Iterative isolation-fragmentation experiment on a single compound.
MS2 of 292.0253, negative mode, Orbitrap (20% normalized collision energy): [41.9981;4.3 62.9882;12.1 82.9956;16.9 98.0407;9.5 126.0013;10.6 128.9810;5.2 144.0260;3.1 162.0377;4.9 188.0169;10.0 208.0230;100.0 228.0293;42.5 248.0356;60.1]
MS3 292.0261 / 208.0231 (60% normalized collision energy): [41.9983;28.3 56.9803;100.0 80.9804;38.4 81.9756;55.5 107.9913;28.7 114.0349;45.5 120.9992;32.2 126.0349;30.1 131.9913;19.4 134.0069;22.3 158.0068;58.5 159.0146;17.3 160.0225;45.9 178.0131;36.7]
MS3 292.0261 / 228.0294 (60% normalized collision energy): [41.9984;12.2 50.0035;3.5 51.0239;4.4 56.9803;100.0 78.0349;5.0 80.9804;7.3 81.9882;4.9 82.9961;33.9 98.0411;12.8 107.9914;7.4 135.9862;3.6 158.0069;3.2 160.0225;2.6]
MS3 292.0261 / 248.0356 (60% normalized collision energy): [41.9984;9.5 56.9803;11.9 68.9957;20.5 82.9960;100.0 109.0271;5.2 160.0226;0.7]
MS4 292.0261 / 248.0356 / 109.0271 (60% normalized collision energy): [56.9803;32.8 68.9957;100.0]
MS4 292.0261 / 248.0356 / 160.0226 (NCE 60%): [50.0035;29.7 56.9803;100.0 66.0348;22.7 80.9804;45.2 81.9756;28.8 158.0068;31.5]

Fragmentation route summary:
C11H9F3NO3S-, minus C4H4S gives C7H5F3NO3-
C11H9F3NO3S-, minus CHFO2 gives C10H8F2NOS-
C11H9F3NO3S-, minus CO2 gives C10H9F3NOS-, minus C6H5NOS gives C4H4F3-
C11H9F3NO3S-, minus CO2 gives C10H9F3NOS-, minus CH3F3O gives C9H6NS-
{"adduct": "[M-H]-", "formula": "C11H10F3NO3S", "smiles": "O=C(c1cccs1)N1CCC(C(=O)O)(C(F)(F)F)C1"}
